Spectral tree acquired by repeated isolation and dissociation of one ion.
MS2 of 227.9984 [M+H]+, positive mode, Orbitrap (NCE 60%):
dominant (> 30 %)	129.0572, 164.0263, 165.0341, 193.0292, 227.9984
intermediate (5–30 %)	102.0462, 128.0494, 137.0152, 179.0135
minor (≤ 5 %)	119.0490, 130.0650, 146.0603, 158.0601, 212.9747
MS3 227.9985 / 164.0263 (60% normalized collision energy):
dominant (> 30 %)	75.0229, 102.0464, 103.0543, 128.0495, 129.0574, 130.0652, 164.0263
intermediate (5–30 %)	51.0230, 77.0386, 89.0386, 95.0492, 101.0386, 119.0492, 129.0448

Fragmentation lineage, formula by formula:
C10H8Cl2NO+, minus CHClO gives C9H7ClN+
Deduce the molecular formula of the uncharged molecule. C10H7Cl2NO
Compound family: Haloquinolines
What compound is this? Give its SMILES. Cc1ccc2c(Cl)cc(Cl)c(O)c2n1
Compound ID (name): Chlorquinaldol
